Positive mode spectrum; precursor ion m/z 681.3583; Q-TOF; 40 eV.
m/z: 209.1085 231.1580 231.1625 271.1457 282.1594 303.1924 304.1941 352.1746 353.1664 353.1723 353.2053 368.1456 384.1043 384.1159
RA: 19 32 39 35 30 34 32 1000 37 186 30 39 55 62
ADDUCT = [2M+Na]+
FORMULA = C17H23N5O2
FRAGMENTS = 352.1746 C17H23N5NaO2+; 231.1580 C11H20N4Na+
SMILES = CCn1ccnc1CN1CCCN(C(=O)c2cccnc2O)CC1
